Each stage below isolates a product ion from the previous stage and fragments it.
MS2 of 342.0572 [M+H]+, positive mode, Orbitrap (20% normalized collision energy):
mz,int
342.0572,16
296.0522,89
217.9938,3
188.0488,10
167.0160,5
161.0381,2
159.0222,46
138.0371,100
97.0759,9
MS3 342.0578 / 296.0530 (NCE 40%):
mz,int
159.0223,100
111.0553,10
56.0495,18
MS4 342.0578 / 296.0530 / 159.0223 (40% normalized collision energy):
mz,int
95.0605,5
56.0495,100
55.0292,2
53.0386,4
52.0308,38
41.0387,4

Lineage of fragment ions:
C13H16N3O4S2+, minus CH2O2 gives C12H14N3O2S2+, minus C7H7NS gives C5H7N2O2S+
1. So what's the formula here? C13H15N3O4S2
2. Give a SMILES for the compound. C(=O)(O)C1c2ccsc2CCN1S(=O)(=O)c1cnn(C)c1C
3. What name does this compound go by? 5-[(1,5-dimethyl-1H-pyrazol-4-yl)sulfonyl]-4H,5H,6H,7H-thieno[3,2-c]pyridine-4-carboxylic acid
